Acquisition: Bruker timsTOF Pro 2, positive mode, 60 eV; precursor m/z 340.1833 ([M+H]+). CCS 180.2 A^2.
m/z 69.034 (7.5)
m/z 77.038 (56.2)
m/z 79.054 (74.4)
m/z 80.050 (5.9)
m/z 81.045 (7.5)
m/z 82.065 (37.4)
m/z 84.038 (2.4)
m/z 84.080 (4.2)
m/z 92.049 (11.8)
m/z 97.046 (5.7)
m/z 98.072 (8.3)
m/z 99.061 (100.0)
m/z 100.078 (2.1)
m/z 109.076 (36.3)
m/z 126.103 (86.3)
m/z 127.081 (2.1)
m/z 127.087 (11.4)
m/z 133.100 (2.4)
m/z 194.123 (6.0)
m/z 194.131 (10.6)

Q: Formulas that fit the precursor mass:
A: C17H23F2N3O2 (+0.6 ppm), C23H21N3 (+7.3 ppm), C15H31ClNO3P (+8.9 ppm); 30 CHNOPSFCl formulas within 10 ppm
Q: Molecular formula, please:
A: C17H23F2N3O2
Q: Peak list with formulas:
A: 126.103 C6H12N3+; 109.076 C6H9N2+; 99.061 C6H8F+; 92.049 C6H6N+; 82.065 C5H8N+; 79.054 C6H7+; 77.038 C6H5+; 69.034 C4H5O+
Q: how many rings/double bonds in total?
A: 7
Q: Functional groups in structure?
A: amide, piperidine
Q: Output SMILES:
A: O=C(C1CCCC(F)(F)C1)N1CCC(c2noc(C3CC3)n2)CC1
